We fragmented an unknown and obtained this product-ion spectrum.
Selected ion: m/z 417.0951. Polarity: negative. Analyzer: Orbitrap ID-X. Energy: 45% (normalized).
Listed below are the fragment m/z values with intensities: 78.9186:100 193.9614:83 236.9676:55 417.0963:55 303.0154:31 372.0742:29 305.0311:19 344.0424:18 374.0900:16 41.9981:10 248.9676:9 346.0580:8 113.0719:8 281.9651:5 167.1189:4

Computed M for [M-H]-: 417.0951 + 1.0073 = 418.1024
Allowing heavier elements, C19H23BrN4O2 fits at +4.6 ppm (RDBE 10).
Major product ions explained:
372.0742 C18H19BrN3O-, loss of formamide (or NH3 + CO) (CH3NO)
344.0424 C16H15BrN3O-, loss of C3H7NO
305.0311 C14H14BrN2O-, loss of C5H8N2O
303.0154 C14H12BrN2O-, loss of C5H10N2O
236.9676 C9H6BrN2O-, loss of C10H16N2O
193.9614 C8H5BrN-, loss of C11H17N3O2
78.9186 Br-, loss of C19H22N4O2; bromide
Explained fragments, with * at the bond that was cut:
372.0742 *C1CCCN1C1CCN(C(=O)c2cc3c(Br)cccc3[nH]2)CC1
344.0424 *CCN(*)C1CCN(C(=O)c2cc3c(Br)cccc3[nH]2)CC1
305.0311 *C1CCN(C(=O)c2cc3c(Br)cccc3[nH]2)CC1
303.0154 *C1CCN(C(=O)c2cc3c(Br)cccc3[nH]2)CC1
Structure: NC(=O)C1CCCN1C1CCN(C(=O)c2cc3c(Br)cccc3[nH]2)CC1 (C19H23BrN4O2).
